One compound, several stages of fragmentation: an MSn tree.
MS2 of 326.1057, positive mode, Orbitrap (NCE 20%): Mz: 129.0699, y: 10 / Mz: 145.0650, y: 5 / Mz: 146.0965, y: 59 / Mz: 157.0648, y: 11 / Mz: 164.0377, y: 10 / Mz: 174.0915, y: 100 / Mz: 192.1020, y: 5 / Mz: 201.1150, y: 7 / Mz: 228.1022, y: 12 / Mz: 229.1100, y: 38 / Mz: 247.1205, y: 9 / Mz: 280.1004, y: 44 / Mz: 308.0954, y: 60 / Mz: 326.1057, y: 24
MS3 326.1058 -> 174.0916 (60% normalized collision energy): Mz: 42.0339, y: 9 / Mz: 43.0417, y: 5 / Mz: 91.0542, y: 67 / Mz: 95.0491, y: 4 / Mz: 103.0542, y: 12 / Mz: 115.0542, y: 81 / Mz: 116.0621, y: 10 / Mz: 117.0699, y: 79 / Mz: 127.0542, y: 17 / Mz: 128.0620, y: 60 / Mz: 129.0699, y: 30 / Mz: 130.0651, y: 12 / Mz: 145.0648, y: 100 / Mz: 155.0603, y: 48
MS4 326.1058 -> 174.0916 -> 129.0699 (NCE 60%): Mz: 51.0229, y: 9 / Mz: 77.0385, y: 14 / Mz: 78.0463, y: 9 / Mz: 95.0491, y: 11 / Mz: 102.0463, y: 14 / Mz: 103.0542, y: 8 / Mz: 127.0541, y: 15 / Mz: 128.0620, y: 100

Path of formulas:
C15H20NO5S+ -(C4H8O4S)-> C11H12NO+ -(CH3NO)-> C10H9+
Adduct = [M+H]+
Formula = C15H19NO5S
Smiles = CC(C(=O)N1CC(C(=O)O)C(c2ccccc2)C1)S(C)(=O)=O
